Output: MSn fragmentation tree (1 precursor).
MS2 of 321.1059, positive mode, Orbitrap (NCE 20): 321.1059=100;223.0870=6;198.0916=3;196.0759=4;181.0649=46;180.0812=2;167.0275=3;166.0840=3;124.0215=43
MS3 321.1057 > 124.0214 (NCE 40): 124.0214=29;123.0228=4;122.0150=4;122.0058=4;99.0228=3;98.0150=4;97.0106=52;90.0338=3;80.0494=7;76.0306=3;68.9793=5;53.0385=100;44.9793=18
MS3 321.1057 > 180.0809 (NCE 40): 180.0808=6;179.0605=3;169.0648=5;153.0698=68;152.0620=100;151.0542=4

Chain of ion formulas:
C19H17N2OS+ -(C13H11NO)-> C6H6NS+
C19H17N2OS+ -(C6H7NOS)-> C13H10N+
- Identify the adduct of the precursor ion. [M+H]+
- Formula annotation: C19H16N2OS
- Annotated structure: c1cc(-c2ccccc2)ccc1C(=O)NN=Cc1ccc(C)s1
